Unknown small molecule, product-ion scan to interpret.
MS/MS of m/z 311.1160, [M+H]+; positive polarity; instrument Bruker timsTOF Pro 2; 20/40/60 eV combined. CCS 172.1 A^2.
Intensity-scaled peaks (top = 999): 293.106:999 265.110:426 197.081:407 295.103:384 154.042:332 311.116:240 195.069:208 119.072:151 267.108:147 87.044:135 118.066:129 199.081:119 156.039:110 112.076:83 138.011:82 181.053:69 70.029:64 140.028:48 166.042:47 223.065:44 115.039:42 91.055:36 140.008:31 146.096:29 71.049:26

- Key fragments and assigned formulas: 293.106 C15H18ClN2O2+; 265.110 C14H18ClN2O+; 195.069 C10H12ClN2+; 154.042 C8H9ClN+; 138.011 C7H5ClN+; 118.066 C8H8N+; 112.076 C6H10NO+; 87.044 C4H7O2+
- So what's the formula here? C15H19ClN2O3
- Substructure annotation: carboxylic acid, amide, aniline nitrogen, benzene ring, piperazine, aryl chloride
- Assigned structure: O=C(O)CCCC(=O)N1CCN(c2ccccc2Cl)CC1
